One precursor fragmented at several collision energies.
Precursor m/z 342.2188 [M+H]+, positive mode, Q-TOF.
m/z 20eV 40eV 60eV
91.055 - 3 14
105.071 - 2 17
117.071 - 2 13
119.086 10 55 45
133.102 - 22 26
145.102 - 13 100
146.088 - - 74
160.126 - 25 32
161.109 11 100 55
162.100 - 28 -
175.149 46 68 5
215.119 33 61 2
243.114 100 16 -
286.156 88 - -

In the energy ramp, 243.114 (C14H15N2O2+) starts as the base peak and 145.102 (C11H13+) ends as it.
Q: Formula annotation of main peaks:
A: 286.156 C16H20N3O2+; 243.114 C14H15N2O2+; 215.119 C13H15N2O+; 175.149 C13H19+; 161.109 C10H13N2+; 160.126 C12H16+; 145.102 C11H13+; 119.086 C9H11+
Q: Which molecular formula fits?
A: C20H27N3O2
Q: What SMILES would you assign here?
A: Cc1cc(C(C)(C)C)cc(C)c1Cc1noc(C2CC(=O)N(C)C2)n1
